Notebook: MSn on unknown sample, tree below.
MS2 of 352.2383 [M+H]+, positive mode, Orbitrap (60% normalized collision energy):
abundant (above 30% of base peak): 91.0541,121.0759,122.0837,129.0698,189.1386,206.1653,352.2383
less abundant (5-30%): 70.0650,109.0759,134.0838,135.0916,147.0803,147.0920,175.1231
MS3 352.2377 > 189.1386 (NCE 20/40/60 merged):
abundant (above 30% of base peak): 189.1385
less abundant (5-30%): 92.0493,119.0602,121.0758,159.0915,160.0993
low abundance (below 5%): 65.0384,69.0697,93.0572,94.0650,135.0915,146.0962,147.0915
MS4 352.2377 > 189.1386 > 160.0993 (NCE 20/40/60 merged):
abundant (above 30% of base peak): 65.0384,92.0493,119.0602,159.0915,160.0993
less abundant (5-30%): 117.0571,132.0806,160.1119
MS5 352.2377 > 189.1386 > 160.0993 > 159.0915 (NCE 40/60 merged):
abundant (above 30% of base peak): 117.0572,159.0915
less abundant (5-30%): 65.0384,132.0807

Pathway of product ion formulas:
C22H30N3O+ -(C10H13NO)-> C12H17N2+ -(C2H5)-> C10H12N2+ -(H)-> C10H11N2+
formula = C22H29N3O
smiles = Cc1cc(N2CCC(CNC(=O)CCCc3ccccc3)CC2)ccn1
